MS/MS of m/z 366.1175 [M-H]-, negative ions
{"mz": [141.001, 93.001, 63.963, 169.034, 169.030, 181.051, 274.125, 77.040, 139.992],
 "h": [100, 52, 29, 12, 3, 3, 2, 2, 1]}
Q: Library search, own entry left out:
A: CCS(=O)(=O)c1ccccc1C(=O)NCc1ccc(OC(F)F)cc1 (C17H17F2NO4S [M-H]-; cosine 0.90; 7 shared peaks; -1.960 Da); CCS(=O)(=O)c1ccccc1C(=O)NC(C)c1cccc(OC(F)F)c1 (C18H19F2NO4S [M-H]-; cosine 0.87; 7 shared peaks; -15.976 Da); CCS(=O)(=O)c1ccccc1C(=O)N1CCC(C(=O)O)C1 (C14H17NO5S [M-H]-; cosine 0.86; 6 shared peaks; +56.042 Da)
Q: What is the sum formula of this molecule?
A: C21H21NO3S
Q: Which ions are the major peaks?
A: 169.034 C8H9O2S-, 141.001 C6H5O2S-, 93.001 C2H5O2S-, 63.963 O2S-
Q: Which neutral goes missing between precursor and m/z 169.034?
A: C13H11NO
Q: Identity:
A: 2-(ethanesulfonyl)-N-[1-(naphthalen-1-yl)ethyl]benzamide
Q: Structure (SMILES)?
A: CCS(=O)(=O)c1ccccc1C(=O)NC(C)c1cccc2ccccc12
Q: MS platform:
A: Bruker timsTOF Pro 2
Q: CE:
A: 40 eV
Q: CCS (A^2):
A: 187.6
